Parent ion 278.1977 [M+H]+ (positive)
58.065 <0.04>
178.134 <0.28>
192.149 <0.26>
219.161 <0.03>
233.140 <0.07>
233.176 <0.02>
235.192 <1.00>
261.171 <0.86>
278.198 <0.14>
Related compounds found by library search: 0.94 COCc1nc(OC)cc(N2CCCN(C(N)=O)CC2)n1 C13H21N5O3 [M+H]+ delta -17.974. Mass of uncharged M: 277.1903. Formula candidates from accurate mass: C14H23N5O (+0.6 ppm), C14H31NS2 (+2.3 ppm), C11H24FN5O2 (-3.5 ppm). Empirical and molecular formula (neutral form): C14H23N5O. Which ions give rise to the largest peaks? 261.171 C14H21N4O+, 235.192 C13H23N4+, 178.134 C10H16N3+. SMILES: CC(C)(C)c1ccnc(N2CCCN(C(N)=O)CC2)n1. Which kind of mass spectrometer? Orbitrap ID-X. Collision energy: NCE 30%.
